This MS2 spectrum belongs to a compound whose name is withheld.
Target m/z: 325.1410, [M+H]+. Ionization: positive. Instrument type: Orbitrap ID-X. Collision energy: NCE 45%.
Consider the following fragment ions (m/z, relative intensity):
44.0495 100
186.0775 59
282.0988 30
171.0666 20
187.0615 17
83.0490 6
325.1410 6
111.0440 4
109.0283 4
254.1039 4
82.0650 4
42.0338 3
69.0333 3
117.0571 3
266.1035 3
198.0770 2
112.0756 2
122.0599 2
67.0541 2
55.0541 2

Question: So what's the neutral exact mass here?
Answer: 324.1335
Question: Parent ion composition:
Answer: C16H17N6O2+
Question: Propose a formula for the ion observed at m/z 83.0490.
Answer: C5H7O+
Question: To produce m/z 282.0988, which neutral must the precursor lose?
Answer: C2H5N
Question: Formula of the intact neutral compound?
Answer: C16H16N6O2
Question: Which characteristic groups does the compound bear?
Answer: secondary amine, pyridine, pyrrolidine, pyrazole
Question: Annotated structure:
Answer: n1ccc(-c2noc(C34CNCC3COC4)n2)cc1-n1cccn1
